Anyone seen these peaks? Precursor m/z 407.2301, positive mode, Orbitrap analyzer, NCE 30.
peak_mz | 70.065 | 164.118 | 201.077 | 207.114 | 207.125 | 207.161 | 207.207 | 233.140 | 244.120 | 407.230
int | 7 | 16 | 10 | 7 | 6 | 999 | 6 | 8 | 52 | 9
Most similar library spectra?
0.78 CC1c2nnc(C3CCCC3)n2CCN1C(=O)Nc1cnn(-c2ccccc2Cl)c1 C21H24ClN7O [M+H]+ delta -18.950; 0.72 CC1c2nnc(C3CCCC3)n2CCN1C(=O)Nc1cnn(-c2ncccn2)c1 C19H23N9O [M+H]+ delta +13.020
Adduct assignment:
[M+H]+
What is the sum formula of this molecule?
C21H26N8O
Write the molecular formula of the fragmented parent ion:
C21H27N8O+
The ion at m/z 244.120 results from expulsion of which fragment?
C9H13N3
Number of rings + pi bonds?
13
Putative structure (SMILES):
CC1c2nnc(C3CCCC3)n2CCN1C(=O)Nc1ccn(Cc2ccncc2)n1
